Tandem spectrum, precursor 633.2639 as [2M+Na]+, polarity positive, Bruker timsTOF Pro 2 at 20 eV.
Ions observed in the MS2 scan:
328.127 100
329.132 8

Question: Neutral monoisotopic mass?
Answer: 305.1376
Question: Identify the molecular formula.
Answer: C15H19N3O4
Question: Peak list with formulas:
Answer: 328.127 C15H19N3NaO4+
